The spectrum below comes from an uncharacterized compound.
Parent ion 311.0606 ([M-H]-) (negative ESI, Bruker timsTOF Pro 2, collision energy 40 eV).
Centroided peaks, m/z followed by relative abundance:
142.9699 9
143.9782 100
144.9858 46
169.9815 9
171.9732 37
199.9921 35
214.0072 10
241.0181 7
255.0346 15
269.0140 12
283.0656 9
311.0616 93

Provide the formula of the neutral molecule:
C14H14ClFN2O3
Structure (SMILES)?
O=C(c1cc(F)c(O)c(Cl)c1)N1CCN(C2CC2)C(=O)C1
Name:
4-(3-chloro-5-fluoro-4-hydroxybenzoyl)-1-cyclopropylpiperazin-2-one
